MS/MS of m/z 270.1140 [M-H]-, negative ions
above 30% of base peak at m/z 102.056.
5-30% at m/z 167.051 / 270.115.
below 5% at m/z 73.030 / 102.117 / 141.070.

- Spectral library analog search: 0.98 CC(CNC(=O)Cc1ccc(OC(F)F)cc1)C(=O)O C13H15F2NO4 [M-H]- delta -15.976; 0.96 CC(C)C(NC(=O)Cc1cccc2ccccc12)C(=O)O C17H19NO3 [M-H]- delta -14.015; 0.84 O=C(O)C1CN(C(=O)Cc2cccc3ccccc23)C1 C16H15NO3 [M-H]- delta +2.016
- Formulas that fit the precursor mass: C7H19FN5O3P (+1.2 ppm), C16H17NO3 (+1.6 ppm), C11H20F3NOS (-1.8 ppm), C11H18ClN5O (+4.8 ppm), C11H17F4NO2 (+6.4 ppm); 20 CHNOPSFCl formulas within 10 ppm
- Chemical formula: C16H17NO3
- Which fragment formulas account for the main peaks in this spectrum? 167.051 C12H7O-, 102.056 C4H8NO2-
- In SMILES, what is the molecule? CC(CNC(=O)Cc1cccc2ccccc12)C(=O)O
- Instrument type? Bruker timsTOF Pro 2
- Collision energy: 20 eV
- CCS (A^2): 169.0
